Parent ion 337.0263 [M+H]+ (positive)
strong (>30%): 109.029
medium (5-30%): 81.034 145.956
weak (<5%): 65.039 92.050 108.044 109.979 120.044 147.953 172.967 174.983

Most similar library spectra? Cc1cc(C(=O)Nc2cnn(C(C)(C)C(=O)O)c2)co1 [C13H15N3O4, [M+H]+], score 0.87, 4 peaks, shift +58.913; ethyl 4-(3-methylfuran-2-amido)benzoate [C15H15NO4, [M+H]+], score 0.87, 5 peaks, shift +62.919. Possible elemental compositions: C8H7F3N8S2 (+0.9 ppm), C14H10Cl2N4O2 (+2.8 ppm), C13H4N8O2S (+3.7 ppm), C10H8ClF3N6S (+5.5 ppm), C16H8F3O3P (+8.1 ppm); 124 CHNOPSFCl formulas within 10 ppm. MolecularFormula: C14H10Cl2N4O2. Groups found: amide; pyridine; furan; pyrazole; aryl chloride. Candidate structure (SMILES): Cc1ccoc1C(=O)Nc1cnn(-c2ncc(Cl)cc2Cl)c1. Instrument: Bruker timsTOF Pro 2. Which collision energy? 60 eV. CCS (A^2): 175.3.
